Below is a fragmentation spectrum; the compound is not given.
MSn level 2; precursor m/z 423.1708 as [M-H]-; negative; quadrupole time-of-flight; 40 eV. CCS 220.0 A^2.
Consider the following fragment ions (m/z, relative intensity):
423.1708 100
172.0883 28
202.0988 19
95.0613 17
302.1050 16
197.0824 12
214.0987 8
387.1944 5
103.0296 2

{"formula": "C22H25ClN6O", "smiles": "Cc1cc(C)n(-c2ccc(CNc3ncc(C(=O)N4CCCCC4)cc3Cl)cn2)n1"}
